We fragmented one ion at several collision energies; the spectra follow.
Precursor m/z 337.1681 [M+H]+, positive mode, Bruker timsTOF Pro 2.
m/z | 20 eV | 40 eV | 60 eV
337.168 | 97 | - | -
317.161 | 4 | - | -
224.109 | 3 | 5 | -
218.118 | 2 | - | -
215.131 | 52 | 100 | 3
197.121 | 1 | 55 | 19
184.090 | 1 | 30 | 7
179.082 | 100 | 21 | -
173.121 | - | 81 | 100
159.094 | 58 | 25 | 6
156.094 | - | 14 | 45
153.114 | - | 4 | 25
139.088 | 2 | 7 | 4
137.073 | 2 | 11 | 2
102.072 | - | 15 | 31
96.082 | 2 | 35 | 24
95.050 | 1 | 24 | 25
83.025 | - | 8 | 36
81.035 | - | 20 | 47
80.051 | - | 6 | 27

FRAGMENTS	215.131 C9H16FN4O+; 197.121 C9H14FN4+; 184.090 C8H11FN3O+; 173.121 C7H14FN4+; 159.094 C7H12FN2O+; 156.094 C7H11FN3+; 102.072 C5H9FN+; 96.082 C6H10N+
FORMULA	C16H21FN4O3
SMILES	Cc1nnc(N2CC(F)CC2CN(C)C(=O)CCc2ccoc2)o1
